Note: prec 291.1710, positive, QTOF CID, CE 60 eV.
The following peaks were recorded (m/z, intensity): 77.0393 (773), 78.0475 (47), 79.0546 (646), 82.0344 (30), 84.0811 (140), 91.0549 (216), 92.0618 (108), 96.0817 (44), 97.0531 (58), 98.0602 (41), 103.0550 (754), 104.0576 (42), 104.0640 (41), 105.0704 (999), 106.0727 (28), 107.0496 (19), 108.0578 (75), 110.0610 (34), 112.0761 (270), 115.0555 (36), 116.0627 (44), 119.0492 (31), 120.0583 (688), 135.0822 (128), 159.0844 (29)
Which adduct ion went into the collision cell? [M+H]+
What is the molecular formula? C16H22N2O3
Propose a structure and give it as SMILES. COc1cccc(C(C)C(=O)N(C)C2CC(C(N)=O)C2)c1
